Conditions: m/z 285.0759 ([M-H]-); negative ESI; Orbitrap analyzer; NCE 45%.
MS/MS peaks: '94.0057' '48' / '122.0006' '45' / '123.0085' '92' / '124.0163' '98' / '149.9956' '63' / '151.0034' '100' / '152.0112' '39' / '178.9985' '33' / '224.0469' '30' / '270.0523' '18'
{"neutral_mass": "286.0841", "precursor_ion": "C16H13O5-", "fragments": "151.0034 C7H3O4-, 149.9956 C7H2O4-, 124.0163 C6H4O3-, 123.0085 C6H3O3-, 94.0057 C5H2O2-", "formula": "C16H14O5", "rdbe": "10", "class": "O-methylated flavonoids", "np_class": "Shikimates and Phenylpropanoids; Flavonoids", "groups": "ketone, phenol, alcohol, methoxy, benzene ring", "name": "7-Hydroxy-6-methoxydihydroflavonol", "smiles": "COc1cc2c(cc1O)OC(c1ccccc1)C(O)C2=O", "main_genus": "Propolis"}
